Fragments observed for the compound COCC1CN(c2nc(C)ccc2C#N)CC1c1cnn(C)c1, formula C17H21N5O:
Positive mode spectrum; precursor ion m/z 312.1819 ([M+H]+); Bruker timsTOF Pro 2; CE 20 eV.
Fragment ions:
# m/e;intensity
312.1826;100
167.1186;78
146.0718;57
147.0894;25
280.1564;20
135.0923;19
121.0766;8
198.1032;7
179.1187;6
95.0613;5
230.1294;4
239.1173;3
263.1302;3
